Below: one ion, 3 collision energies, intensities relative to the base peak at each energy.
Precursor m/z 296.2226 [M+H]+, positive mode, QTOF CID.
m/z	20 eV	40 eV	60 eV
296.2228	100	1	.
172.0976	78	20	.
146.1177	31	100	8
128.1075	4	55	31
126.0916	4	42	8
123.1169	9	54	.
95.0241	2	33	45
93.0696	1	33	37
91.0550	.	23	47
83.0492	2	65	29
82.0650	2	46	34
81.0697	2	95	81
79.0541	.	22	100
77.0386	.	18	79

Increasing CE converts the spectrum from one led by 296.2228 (C17H30NO3+) to one led by 79.0541 (C6H7+).
Q: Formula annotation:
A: C17H29NO3
Q: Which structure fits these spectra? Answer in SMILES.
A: O=C(C1C(C=C(C)C)C1(C)C)N1CCC(CO)(CO)CC1
